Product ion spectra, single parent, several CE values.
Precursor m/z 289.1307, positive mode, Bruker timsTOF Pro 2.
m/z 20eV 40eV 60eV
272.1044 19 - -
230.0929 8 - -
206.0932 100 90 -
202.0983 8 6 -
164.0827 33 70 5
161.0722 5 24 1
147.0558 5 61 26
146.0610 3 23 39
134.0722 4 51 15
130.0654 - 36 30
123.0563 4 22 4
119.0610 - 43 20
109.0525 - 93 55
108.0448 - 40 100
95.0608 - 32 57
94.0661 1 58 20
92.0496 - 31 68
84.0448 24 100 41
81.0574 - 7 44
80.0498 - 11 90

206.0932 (C10H12N3O2+) is most intense at low collision energy but is overtaken by 108.0448 (C6H6NO+) at high collision energy.
{"adduct": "[M+H]+", "formula": "C14H16N4O3", "smiles": "Cc1nc(COc2ccc(NC(=O)C3(N)CC3)cc2)no1"}
